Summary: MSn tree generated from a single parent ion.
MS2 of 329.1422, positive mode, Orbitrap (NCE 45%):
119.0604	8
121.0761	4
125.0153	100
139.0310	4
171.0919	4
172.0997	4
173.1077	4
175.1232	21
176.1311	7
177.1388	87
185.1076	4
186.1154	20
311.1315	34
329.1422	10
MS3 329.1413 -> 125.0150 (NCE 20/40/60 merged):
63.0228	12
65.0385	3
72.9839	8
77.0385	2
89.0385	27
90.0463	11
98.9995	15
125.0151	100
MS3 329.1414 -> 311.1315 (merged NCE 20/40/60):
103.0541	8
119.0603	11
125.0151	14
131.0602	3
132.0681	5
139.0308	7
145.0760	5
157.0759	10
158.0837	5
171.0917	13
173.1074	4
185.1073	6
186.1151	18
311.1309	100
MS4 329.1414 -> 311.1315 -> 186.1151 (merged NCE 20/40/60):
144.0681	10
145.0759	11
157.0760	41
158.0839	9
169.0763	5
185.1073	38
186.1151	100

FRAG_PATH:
C19H22ClN2O+ -(C12H16N2O)-> C7H6Cl+
C19H22ClN2O+ -(H2O)-> C19H20ClN2+ -(C7H6Cl)-> C12H14N2+
ADDUCT	[M+H]+
FORMULA	C19H21ClN2O
SMILES	O=C(Cc1ccc(Cl)cc1)Nc1ccccc1N1CCCCC1
